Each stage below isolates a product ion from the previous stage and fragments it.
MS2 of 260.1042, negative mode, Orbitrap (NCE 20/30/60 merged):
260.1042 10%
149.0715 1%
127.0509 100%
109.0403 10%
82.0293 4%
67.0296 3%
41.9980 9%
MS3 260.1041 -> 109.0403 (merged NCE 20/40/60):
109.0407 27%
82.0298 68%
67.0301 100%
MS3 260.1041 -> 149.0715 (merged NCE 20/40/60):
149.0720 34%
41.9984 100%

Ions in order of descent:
C13H14N3O3- -(C8H9NO2)-> C5H5N2O-
C13H14N3O3- -(C5H5NO2)-> C8H9N2O-
Q: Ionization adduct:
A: [M-H]-
Q: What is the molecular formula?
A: C13H15N3O3
Q: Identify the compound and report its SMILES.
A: O=C1CCC(NC(=O)CCc2cccnc2)C(=O)N1
